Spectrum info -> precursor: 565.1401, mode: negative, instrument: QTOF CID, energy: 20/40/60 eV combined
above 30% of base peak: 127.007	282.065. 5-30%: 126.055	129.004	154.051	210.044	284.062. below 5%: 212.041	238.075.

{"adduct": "[2M-H]-", "formula": "C12H14ClN3O3", "groups": "carboxylic acid; amide; tertiary amine; pyridine; pyrrolidine; aryl chloride", "smiles": "O=C(CN1CCCC1C(=O)O)Nc1ccc(Cl)cn1"}
